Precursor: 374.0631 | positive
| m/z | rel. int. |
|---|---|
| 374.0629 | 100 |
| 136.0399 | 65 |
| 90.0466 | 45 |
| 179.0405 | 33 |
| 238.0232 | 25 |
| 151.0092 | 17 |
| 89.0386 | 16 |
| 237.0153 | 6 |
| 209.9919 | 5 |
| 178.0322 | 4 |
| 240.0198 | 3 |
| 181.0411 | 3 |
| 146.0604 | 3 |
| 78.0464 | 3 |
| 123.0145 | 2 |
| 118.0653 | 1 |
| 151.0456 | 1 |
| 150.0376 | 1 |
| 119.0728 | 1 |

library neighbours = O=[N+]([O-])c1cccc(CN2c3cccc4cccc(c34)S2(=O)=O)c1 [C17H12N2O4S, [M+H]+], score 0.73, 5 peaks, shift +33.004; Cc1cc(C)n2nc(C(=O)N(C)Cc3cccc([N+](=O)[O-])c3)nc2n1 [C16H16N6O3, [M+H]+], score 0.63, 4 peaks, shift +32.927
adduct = [M+H]+
candidate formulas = C17H15N3O3S2 (+0.9 ppm), C14H19ClF3NOS2 (+2.6 ppm), C14H13F6NO2S (-3.5 ppm); 150 CHNOPSFCl formulas within 10 ppm
formula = C17H15N3O3S2
fragments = 237.0153 C10H9N2OS2+; 151.0092 C7H5NOS+; 136.0399 C7H6NO2+; 90.0466 C7H6+; 89.0386 C7H5+
groups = nitro, thioether, benzene ring, thiophene, pyrimidine
smiles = O=c1[nH]c(SCc2cccc([N+](=O)[O-])c2)nc2sc3c(c12)CCCC3
instrument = Bruker timsTOF Pro 2
collision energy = stepped 20/40/60 eV
ccs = 182.9
